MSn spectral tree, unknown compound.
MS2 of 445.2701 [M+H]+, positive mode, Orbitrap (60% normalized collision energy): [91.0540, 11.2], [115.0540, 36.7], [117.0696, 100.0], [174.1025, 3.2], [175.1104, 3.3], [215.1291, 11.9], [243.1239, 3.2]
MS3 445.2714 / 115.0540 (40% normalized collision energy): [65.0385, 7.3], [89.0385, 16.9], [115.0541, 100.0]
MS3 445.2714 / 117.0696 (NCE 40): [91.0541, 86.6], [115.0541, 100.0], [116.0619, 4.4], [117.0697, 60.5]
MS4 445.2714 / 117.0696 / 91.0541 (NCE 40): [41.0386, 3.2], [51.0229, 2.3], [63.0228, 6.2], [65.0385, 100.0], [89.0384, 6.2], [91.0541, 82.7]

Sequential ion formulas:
C26H33N6O+, minus C17H26N6O gives C9H7+
C26H33N6O+, minus C17H24N6O gives C9H9+, minus C2H2 gives C7H7+
Formula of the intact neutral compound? C26H32N6O
Annotated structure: Cc1cc(C)nc(-n2nc(C)c(CC(=O)N3CCN(CC=Cc4ccccc4)CC3)c2C)n1
